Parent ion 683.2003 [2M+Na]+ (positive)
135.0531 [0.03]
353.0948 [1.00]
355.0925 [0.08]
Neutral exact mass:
330.1050
So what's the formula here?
C14H19FN2O4S
SMILES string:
COCC1(C(N)=O)CCCN1S(=O)(=O)c1ccc(C)cc1F
Common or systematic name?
1-(2-fluoro-4-methylbenzenesulfonyl)-2-(methoxymethyl)pyrrolidine-2-carboxamide
Which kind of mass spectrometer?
Bruker timsTOF Pro 2
CE:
stepped 20/40/60 eV
CCS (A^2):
256.0
